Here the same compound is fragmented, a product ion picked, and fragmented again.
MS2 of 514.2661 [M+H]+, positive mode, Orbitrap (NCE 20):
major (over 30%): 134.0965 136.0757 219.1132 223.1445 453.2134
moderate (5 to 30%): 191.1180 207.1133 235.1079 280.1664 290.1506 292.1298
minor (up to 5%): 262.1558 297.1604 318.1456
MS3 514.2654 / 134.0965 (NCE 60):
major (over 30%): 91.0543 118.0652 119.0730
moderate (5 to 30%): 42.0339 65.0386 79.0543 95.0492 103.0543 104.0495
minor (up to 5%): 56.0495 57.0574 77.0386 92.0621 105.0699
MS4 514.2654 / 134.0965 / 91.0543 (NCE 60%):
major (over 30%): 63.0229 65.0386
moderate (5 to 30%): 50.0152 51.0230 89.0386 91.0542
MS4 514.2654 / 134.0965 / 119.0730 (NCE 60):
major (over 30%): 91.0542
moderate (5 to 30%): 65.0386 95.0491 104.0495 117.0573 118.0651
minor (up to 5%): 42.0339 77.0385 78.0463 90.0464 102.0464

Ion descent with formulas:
C26H36N5O6+, minus C17H24N4O6 gives C9H12N+, minus C2H5N gives C7H7+
C26H36N5O6+, minus C17H24N4O6 gives C9H12N+, minus CH3 gives C8H9N+
Elemental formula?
C26H35N5O6
Predicted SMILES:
CC(NC(=O)C(N)Cc1ccc(O)cc1)C(=O)NCC(=O)N(C)C(Cc1ccccc1)C(=O)NCCO
Proper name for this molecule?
DAMGO
